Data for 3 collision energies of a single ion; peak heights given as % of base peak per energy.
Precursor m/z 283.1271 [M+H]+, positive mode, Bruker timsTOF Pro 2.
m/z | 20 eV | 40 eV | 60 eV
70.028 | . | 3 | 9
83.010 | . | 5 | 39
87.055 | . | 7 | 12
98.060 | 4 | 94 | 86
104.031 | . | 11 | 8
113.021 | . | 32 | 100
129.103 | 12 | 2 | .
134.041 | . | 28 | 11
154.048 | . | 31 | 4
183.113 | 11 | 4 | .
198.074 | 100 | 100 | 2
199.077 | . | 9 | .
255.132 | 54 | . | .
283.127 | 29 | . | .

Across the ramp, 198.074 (C7H11F3NO2+) is the base peak at the low end and 113.021 (C3H4F3O+) at the high end.
Q: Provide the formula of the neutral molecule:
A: C11H17F3N2O3
Q: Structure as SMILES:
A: CCC1C(=O)NCCN1C(=O)CCOCC(F)(F)F
Q: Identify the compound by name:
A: 3-ethyl-4-[3-(2,2,2-trifluoroethoxy)propanoyl]piperazin-2-one
